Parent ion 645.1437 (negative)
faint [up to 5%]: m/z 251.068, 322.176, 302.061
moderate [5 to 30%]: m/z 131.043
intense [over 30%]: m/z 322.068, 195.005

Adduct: [2M-H]-
Formula: C11H15F2N3O4S
Precursor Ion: C22H29F4N6O8S2-
Fragments: 322.068 C11H14F2N3O4S-, 131.043 C5H5F2N2-
Smiles: c1(S(=O)(=O)N2CCCCC2C(=O)O)cnn(CC(F)F)c1
Name: 1-{[1-(2,2-difluoroethyl)-1H-pyrazol-4-yl]sulfonyl}piperidine-2-carboxylic acid
Instrument: Bruker timsTOF Pro 2
Collision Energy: 20/40/60 eV combined
Ccs: 228.4
